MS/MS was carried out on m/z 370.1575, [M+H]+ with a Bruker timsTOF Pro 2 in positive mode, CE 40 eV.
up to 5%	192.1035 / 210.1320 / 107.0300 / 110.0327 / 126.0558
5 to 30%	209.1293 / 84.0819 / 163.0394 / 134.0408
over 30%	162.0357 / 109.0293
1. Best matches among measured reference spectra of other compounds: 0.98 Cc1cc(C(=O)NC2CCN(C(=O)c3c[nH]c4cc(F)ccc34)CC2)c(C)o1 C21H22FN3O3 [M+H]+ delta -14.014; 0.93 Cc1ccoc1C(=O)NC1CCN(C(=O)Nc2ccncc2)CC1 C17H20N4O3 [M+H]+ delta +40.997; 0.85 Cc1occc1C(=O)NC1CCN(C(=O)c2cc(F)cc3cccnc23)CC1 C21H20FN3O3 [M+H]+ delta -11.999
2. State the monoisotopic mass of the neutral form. 369.1489
3. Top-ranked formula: C20H20FN3O3
4. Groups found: amide, benzene ring, indole, piperidine, furan, aryl fluoride
5. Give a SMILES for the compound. Cc1occc1C(=O)NC1CCN(C(=O)c2c[nH]c3cc(F)ccc23)CC1
